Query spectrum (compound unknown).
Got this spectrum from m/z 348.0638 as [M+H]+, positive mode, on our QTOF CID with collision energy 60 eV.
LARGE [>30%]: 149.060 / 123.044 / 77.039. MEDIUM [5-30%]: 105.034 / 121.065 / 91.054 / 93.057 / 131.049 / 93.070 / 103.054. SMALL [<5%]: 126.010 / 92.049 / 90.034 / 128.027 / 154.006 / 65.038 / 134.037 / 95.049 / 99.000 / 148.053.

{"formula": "C17H14ClNO5", "smiles": "O=C(Cc1ccc2c(c1)OCCO2)Nc1cc(Cl)cc(C(=O)O)c1", "name": "3-chloro-5-[2-(2,3-dihydro-1,4-benzodioxin-6-yl)acetamido]benzoic acid"}
